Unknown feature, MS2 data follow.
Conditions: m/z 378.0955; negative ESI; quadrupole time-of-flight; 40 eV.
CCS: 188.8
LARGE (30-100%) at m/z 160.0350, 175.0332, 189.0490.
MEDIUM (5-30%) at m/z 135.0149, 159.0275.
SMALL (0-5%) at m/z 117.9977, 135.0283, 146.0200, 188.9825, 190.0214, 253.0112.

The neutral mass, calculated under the [M-H]- assumption, is 378.0955 + 1.0073 = 379.1028 Da.
Accurate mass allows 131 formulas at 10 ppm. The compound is C17H21N3O3S2 (+0.9 ppm, 9 rings plus double bonds).
Working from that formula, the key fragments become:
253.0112 C10H9N2O2S2-, loss of C7H11NO
175.0332 C9H7N2S-, loss of C8H13NO3S
117.9977 C3H4NO2S-, loss of C14H16N2OS
Answer: C17H21N3O3S2, O=C(CS(=O)(=O)Cc1nnc(-c2ccccc2)s1)NC1CCCCC1
